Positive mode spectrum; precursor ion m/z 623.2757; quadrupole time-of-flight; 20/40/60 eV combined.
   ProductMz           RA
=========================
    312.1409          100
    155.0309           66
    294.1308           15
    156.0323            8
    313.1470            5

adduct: [2M+H]+
neutral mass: 311.1333
formula: C16H19F2NO3
fragments: 312.1409 C16H20F2NO3+
